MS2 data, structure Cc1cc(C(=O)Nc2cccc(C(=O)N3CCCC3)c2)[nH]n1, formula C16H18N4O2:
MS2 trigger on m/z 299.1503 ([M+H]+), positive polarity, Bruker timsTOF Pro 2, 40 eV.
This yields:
abundant (> 30 %) at m/z 109.0403.
less abundant (5–30 %) at m/z 98.0607	120.0452	131.0610	191.1182	200.0815	228.0772.
low abundance (≤ 5 %) at m/z 92.0499	159.0563	173.0707.
Collision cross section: 175.3
